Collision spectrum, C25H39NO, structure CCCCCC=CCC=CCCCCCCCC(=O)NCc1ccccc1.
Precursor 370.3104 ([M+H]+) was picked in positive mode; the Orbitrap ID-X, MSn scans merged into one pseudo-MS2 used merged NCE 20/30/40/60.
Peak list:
- 370.3103   16
- 108.0805   20
- 106.0649   3
- 91.0541   100
- 83.0855   2
- 81.0697   2
- 69.0697   3
- 67.0541   2
- 65.0385   28
- 63.0228   3
- 55.0541   3
- 51.0229   3
